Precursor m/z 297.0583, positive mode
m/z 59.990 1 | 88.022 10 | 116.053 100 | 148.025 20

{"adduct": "[M+H]+", "neutral_mass": "296.0509", "formula": "C10H20N2S4", "fragments": "148.025 C5H10NS2+, 116.053 C5H10NS+, 88.022 C3H6NS+", "class": "Organic nitrogen compounds > Organonitrogen compounds > Amines", "smiles": "CCN(CC)C(=S)SSC(=S)N(CC)CC", "name": "disulfiram", "instrument": "Orbitrap ID-X", "collision_energy": "15% (normalized)"}
